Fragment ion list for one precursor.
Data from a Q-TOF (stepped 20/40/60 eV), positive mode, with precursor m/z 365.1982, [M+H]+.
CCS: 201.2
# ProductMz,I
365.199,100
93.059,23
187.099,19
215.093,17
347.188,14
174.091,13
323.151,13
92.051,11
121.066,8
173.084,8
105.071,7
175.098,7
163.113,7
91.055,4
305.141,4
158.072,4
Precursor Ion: C21H25N4O2+
Fragments: 347.188 C21H23N4O+; 323.151 C18H19N4O2+; 215.093 C11H11N4O+; 187.099 C10H11N4+; 174.091 C11H12NO+; 121.066 C8H9O+; 93.059 C6H7N+; 92.051 C6H6N+
Formula: C21H24N4O2
Groups: amide, benzene ring, pyridine, pyrazole
Smiles: Cc1cc(OCC(=O)Nc2ccn(Cc3ccncc3)n2)ccc1C(C)C
